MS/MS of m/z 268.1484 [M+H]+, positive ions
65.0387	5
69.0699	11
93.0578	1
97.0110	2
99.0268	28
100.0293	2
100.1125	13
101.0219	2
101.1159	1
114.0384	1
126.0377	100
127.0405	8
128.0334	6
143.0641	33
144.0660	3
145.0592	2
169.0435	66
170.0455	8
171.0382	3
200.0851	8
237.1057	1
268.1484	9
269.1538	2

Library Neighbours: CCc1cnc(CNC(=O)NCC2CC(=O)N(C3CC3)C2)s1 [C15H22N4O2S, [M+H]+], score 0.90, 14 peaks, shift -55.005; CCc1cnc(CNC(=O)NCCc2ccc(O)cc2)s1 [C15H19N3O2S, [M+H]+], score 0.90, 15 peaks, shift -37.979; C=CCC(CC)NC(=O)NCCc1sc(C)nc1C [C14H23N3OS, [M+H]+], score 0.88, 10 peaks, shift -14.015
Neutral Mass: 267.1405
Formula: C13H21N3OS
Groups: urea; thiazole
Smiles: C(NC(=O)N(C)C(C)C1CC1)c1ncc(CC)s1
Name: 3-(1-cyclopropylethyl)-1-[(5-ethyl-1,3-thiazol-2-yl)methyl]-3-methylurea
Instrument: Bruker timsTOF Pro 2
Collision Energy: 20/40/60 eV combined
Ccs: 165.0
